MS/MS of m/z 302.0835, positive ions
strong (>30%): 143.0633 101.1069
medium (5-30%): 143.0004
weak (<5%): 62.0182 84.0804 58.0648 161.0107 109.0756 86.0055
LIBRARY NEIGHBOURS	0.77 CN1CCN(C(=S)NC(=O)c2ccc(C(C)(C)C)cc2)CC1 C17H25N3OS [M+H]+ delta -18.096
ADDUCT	[M+H]+
FORMULA	C11H16ClN5OS
FRAGMENTS	143.0633 C6H11N2S+; 143.0004 C5H4ClN2O+; 101.1069 C5H13N2+
RDBE	6
SMILES	CN1CCN(C(=S)NC(=O)c2nn(C)cc2Cl)CC1
INSTRUMENT	Orbitrap ID-X
COLLISION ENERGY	NCE 30%
